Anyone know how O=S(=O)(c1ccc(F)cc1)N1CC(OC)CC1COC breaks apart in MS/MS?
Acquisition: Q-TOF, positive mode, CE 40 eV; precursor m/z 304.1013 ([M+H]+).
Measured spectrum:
(68.0512 0.09)[C4H6N+] (75.0240 0.06) (80.0511 0.13) (82.0665 0.13)[C5H8N+] (83.0739 0.10)[C5H9N+] (85.0661 0.03)[C5H9O+] (95.0303 0.91)[C6H4F+] (97.0658 0.02)[C6H9O+] (98.0610 1.00)[C5H8NO+] (100.0765 0.05)[C5H10NO+]
(113.0845 0.55)[C6H11NO+] (123.0362 0.09)[C3H9NO2S+] (142.9974 0.07)[C6H4FOS+] (158.9921 0.30)[C6H4FO2S+]
CCS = 158.4
